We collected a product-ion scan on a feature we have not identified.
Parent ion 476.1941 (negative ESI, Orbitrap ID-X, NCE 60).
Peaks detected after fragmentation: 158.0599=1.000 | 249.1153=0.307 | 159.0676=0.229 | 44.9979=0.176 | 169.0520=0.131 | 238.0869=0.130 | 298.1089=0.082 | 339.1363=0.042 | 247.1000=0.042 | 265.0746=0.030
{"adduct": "[M+HCOO]-", "formula": "C24H25N5O3", "smiles": "n1(Cc2ccccc2)c(C)c(CC(=O)NCCOC)c(=O)n2nc(-c3ccccc3)nc12", "name": "2-{4-BENZYL-5-METHYL-7-OXO-2-PHENYL-4H,7H-[1,2,4]TRIAZOLO[1,5-A]PYRIMIDIN-6-YL}-N-(2-METHOXYETHYL)ACETAMIDE"}
